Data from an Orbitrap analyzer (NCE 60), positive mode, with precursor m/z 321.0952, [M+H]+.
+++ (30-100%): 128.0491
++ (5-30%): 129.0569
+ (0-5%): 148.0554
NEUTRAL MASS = 320.0885
PRECURSOR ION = C15H12F3N4O+
FORMULA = C15H11F3N4O
SMILES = Cn1cc(NC(=O)c2ccc3ncccc3c2)c(C(F)(F)F)n1
